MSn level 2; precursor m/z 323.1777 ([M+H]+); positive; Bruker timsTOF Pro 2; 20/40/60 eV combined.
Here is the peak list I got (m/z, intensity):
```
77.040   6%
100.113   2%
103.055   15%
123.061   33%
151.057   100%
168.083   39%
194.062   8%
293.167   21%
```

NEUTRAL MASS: 322.1693
FRAGMENTS: 293.167 C16H22FN2O2+, 194.062 C10H9FNO2+, 168.083 C9H11FNO+, 151.057 C9H8FO+, 123.061 C8H8F+
NEUTRAL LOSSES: CH2O (formaldehyde) to 293.167
FORMULA: C17H23FN2O3
GROUPS: urea, benzene ring, aryl fluoride
SMILES: C=CCC(CC)NC(=O)NCCc1cc(F)cc2c1OCOC2
